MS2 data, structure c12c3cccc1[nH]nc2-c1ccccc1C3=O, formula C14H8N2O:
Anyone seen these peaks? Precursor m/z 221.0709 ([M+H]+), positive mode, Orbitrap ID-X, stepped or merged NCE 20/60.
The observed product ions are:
over 30%: 221.0714 | 5 to 30%: 165.0701 / 166.0653 | up to 5%: 139.0542 / 140.0494 / 164.0621 / 192.0685
